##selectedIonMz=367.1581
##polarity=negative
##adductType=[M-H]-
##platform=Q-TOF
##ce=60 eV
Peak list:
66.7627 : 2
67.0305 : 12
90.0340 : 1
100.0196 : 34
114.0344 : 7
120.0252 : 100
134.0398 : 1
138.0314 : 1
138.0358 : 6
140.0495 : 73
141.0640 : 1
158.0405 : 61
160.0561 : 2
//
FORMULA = C20H21FN4O2
SMILES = N#Cc1cc(F)cc(C2(C(=O)NC3CC(Cn4ccnc4)CC3O)CC2)c1
